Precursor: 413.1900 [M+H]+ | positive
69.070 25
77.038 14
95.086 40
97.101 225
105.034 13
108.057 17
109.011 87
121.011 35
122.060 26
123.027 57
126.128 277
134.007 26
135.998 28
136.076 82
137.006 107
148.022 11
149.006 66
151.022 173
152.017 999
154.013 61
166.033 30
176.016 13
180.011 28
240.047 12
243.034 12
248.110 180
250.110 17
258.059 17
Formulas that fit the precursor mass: C15H27ClF6N4 (-0.3 ppm), C16H34ClN4O2PS (-0.3 ppm), C23H28N2O3S (+1.6 ppm), C20H30Cl2N4O (+7.4 ppm), C21H27F3N2OS (+7.5 ppm); 123 CHNOPSFCl formulas within 10 ppm. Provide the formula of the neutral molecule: C23H28N2O3S. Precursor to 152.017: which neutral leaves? C16H23NO2. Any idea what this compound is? 2-({[(cyclohexylmethyl)carbamoyl]methyl}sulfanyl)-N-(3-methoxyphenyl)benzamide. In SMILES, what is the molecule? COc1cccc(NC(=O)c2ccccc2SCC(=O)NCC2CCCCC2)c1. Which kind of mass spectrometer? Bruker timsTOF Pro 2. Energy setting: 60 eV. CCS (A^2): 208.7.
